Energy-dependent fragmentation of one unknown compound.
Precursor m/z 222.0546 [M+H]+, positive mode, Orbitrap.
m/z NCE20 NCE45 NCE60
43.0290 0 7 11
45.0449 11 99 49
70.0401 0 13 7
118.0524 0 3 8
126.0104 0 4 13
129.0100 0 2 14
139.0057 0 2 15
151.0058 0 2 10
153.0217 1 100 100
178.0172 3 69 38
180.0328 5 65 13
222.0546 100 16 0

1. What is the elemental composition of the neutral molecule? C9H8ClN5
2. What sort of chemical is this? Aminotriazines
3. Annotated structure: Nc1ncnc(Nc2ccc(Cl)cc2)n1
4. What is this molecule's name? Chlorazanil
